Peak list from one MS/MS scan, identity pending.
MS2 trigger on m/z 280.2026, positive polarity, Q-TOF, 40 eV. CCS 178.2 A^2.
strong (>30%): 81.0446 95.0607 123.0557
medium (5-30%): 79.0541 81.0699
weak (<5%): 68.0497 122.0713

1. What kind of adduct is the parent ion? [M+H]+
2. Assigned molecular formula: C15H25N3O2
3. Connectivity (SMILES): CC(C)OC1CC(NC(=O)CCc2c[nH]cn2)C1(C)C
